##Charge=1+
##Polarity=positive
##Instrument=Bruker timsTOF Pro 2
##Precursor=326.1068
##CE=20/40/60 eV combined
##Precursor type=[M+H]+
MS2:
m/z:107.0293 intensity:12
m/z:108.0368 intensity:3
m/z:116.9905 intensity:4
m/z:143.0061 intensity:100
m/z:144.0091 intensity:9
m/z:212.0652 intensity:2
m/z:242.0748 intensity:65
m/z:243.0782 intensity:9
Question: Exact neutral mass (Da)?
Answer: 325.0993
Question: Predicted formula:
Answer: C15H17ClFN3O2
Question: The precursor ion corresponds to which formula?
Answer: C15H18ClFN3O2+
Question: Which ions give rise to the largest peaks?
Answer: 242.0748 C12H14ClFNO+, 143.0061 C7H5ClF+, 108.0368 C7H5F+, 107.0293 C7H4F+
Question: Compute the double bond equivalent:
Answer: 8
Question: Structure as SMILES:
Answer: Cc1noc(C2C(C)OCCN2Cc2cccc(Cl)c2F)n1
